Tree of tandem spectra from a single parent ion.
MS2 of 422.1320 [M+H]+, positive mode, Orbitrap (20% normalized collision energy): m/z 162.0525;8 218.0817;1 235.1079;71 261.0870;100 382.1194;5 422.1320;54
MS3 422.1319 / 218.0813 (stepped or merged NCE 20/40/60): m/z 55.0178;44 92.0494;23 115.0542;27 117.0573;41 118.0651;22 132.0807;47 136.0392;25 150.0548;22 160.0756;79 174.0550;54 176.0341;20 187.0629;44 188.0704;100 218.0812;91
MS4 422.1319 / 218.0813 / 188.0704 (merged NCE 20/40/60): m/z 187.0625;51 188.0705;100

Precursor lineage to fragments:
C20H19F3N3O4+, minus C8H7F3N2O gives C12H12NO3+, minus CH2O gives C11H10NO2+
{"formula": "C20H18F3N3O4", "smiles": "O=C(NCC1CC(=O)N(c2ccc3c(c2)OCO3)C1)Nc1cccc(C(F)(F)F)c1"}
